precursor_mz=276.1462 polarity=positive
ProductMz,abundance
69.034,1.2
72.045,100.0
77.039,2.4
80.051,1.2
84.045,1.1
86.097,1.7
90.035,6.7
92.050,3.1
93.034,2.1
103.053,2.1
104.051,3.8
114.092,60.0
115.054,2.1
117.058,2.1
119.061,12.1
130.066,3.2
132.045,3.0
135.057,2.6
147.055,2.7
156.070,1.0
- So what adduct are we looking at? [M+H]+
- Formula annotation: C13H17N5O2
- Name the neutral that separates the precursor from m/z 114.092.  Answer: C7H6N4O
- Which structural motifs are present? amide, benzene ring
- Canonical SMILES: CN(C)C(=O)CCCn1nnn(-c2ccccc2)c1=O
- Instrument: Bruker timsTOF Pro 2
- Which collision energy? 60 eV
- Collision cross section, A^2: 163.6
